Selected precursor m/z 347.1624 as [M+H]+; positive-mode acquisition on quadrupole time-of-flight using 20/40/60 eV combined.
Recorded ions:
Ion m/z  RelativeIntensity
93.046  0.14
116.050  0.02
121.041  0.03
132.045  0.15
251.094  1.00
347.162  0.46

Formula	C19H18N6O
Smiles	c1(-c2cccc(Cn3nc(C)cc3C)c2)noc(-c2cnc(C)cn2)n1
